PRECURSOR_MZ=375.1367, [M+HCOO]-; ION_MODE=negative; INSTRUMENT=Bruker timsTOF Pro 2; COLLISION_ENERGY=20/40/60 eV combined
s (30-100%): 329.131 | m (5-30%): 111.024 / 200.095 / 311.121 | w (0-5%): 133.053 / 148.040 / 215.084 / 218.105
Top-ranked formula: C18H19FN2O3. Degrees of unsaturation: 10. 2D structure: c1ccc(F)cc1OCc1cccc(C(=O)NCCCC(N)=O)c1. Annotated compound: 4-({3-[(3-fluorophenoxy)methyl]phenyl}formamido)butanamide.
